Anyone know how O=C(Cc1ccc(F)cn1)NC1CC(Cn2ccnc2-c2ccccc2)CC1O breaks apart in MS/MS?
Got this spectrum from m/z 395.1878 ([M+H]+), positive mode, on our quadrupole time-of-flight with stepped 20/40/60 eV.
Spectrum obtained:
79.055 23
96.082 80 C6H10N+
110.041 219 C6H5FN+
114.092 25 C6H12NO+
137.052 181 C7H6FN2+
145.077 267
251.120 106 C13H16FN2O2+
258.161 23
284.140 48 C16H18N3O2+
395.189 999 C22H24FN4O2+
CCS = 196.5
